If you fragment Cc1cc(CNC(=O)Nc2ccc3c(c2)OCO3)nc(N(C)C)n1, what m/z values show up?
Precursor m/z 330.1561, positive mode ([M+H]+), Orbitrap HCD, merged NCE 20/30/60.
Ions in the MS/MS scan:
330.1561=50% C16H20N5O3+
193.1085=56% C9H13N4O+
167.1292=100% C8H15N4+
165.1134=6% C8H13N4+
150.1023=65% C8H12N3+
138.1023=5% C7H12N3+
136.0390=4% C7H6NO2+
123.0914=3%
109.0757=5% C6H9N2+
107.0601=3% C6H7N2+
94.0648=3% C6H8N+
44.0493=3% C2H6N+
